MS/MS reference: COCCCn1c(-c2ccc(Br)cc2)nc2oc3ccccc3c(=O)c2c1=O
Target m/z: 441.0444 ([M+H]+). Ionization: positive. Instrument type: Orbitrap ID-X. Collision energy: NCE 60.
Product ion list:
45.0335	100	C2H5O+
73.0646	41	C4H9O+
121.0282	22
188.0342	38
206.0447	28
302.0686	27	C18H10N2O3+
350.9753	6	C17H8BrN2O2+
368.9861	28	C17H10BrN2O3+
